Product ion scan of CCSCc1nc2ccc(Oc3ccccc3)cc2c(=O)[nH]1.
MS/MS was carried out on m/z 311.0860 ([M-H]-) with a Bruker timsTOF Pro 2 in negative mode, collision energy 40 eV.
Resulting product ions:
174.0433, 100
251.0833, 67
205.0081, 23
173.0356, 13
250.0754, 12
283.0548, 6
146.0483, 4
282.0472, 3
208.0733, 3
Collision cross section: 179.9
